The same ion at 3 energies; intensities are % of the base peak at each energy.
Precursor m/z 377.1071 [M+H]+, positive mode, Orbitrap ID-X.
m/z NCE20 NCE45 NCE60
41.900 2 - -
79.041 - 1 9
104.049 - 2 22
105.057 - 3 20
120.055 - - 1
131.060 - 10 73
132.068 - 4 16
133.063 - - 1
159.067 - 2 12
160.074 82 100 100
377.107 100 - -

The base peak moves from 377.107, C20H17N4O2S+, at the lowest energy to 160.074, C8H8N4+, at the highest.
Fragments	160.074 C8H8N4+, 159.067 C8H7N4+
Formula	C20H16N4O2S
Smiles	O=S(=O)(Nc1cc(-c2cccnc2)[nH]n1)c1cccc(-c2ccccc2)c1
